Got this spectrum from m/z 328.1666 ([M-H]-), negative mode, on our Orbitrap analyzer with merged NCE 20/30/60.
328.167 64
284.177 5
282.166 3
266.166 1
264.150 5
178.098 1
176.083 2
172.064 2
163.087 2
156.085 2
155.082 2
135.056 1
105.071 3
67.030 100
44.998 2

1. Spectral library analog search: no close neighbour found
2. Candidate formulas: C18H23N3O3 (-0.2 ppm), C15H27ClF3NO (+1.7 ppm), C13H26F3N3OS (-3.0 ppm), C13H23F4N3O2 (+3.8 ppm); 16 CHNOPSFCl formulas within 5 ppm
3. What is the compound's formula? C18H23N3O3
4. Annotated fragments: 284.177 C17H22N3O-; 264.150 C17H18N3-; 67.030 C3H3N2-
5. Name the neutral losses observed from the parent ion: CO2 (carbon dioxide) to 284.177
6. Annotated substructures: carboxylic acid, alcohol, secondary amine, benzene ring, pyrazole
7. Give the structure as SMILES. Cc1ccccc1CNC1CC(Cn2cc(C(=O)O)cn2)CC1O
